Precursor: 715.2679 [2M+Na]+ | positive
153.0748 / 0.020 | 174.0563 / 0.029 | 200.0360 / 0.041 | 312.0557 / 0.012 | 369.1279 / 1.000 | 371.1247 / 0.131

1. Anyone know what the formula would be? C15H26N2O3S2
2. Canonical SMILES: CC(CCS(C)(=O)=O)NC(=O)NC(c1cccs1)C(C)(C)C
3. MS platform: Bruker timsTOF Pro 2
4. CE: 60 eV
5. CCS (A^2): 260.2
